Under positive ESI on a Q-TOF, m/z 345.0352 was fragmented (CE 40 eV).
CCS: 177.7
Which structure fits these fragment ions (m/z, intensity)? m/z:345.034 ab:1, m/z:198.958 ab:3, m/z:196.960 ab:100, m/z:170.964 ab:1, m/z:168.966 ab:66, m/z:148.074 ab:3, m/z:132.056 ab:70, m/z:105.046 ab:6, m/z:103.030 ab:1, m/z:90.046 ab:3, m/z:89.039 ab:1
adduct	[M+H]+
fragments	196.960 C8H6BrO+, 168.966 C7H6Br+, 132.056 C7H6N3+
formula	C15H13BrN4O
rdbe	11
smiles	Cc1ccc(Br)cc1C(=O)NCc1nc2cccnc2[nH]1
